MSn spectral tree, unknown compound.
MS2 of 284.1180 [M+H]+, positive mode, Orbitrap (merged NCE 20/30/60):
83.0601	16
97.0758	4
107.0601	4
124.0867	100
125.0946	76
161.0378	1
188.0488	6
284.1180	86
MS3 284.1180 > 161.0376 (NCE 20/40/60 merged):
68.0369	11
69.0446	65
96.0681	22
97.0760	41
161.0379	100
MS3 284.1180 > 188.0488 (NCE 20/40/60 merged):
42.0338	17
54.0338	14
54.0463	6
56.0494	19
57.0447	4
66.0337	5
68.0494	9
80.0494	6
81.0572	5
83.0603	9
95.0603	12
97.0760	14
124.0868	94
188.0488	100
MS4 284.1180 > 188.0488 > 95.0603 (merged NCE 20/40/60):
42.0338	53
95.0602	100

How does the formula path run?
C11H18N5O2S+ -(C6H9N3)-> C5H9N2O2S+
C11H18N5O2S+ -(C5H8N2)-> C6H10N3O2S+ -(CH3NO2S)-> C5H7N2+
FORMULA: C11H17N5O2S
SMILES: CCn1cc(S(=O)(=O)Nc2c(C)c(C)nn2C)cn1
